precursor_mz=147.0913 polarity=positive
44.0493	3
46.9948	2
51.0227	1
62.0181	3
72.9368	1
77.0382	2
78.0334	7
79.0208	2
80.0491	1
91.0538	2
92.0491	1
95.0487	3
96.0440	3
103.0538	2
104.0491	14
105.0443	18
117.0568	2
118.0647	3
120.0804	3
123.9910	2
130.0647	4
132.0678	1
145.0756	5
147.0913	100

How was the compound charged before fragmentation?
[M+H]+
Which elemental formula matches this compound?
C9H10N2
Report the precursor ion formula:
C9H11N2+
Natural-product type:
Alkaloids > Nicotinic acid alkaloids > Pyridine alkaloids
Functional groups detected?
pyridine
Any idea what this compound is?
Myosmine
SMILES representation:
C1CCC(c2cccnc2)=N1
Which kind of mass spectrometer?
Orbitrap ID-X
Energy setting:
NCE 20/60 merged
